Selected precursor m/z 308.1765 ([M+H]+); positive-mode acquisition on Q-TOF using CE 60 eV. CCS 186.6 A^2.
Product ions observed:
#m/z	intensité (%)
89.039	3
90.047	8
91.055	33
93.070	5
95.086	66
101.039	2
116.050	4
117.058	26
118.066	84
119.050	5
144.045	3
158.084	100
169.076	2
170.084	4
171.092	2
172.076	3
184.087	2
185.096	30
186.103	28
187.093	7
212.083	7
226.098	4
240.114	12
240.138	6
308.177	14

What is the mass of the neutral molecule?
307.1685
Proposed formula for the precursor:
C19H22N3O+
Can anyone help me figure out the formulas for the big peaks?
118.066 C8H8N+; 95.086 C7H11+; 91.055 C7H7+
Q: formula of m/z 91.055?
C7H7+
Q: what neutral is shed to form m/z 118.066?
C11H14N2O
Chemical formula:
C19H21N3O
Index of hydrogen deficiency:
11
Molecular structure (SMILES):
Cc1nccc(-c2cccc(NC(=O)C3CC4CCC3C4)c2)n1
